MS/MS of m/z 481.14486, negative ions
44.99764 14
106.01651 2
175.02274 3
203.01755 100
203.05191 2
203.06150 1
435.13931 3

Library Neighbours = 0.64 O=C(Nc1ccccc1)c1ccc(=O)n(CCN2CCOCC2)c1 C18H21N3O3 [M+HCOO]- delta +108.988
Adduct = [M+HCOO]-
Formula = C19H19F3N6O3
Fragments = 435.13931 C19H18F3N6O3-
Neutral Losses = CH2O2 (formic acid from the adduct) to 435.13931
Groups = methoxy, urea, benzene ring, pyrrolidine, trifluoromethyl
Smiles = COc1ccccc1NC(=O)N1CCC(COc2ccc3nnc(C(F)(F)F)n3n2)C1
Instrument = Orbitrap ID-X
Collision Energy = stepped or merged NCE 15/20/60
